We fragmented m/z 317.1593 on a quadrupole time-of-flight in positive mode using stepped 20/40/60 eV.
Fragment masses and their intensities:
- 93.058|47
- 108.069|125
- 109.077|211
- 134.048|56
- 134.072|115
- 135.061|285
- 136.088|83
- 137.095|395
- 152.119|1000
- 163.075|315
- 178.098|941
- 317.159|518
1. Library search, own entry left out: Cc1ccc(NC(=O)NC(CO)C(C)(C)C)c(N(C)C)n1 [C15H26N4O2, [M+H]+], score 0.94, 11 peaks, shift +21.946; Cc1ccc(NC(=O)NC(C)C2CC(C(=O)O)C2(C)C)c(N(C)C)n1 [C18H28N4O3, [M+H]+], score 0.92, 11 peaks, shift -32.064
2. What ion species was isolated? [M+H]+
3. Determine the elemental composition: C14H19F3N4O
4. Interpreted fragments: 178.098 C9H12N3O+; 152.119 C8H14N3+; 134.072 C7H8N3+; 134.048 C7H6N2O+; 109.077 C6H9N2+; 108.069 C6H8N2+
5. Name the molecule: rac-1-[2-(dimethylamino)-6-methylpyridin-3-yl]-3-{[(1R,2R)-2-(trifluoromethyl)cyclopropyl]methyl}urea
6. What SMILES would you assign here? Cc1ccc(NC(=O)NCC2CC2C(F)(F)F)c(N(C)C)n1
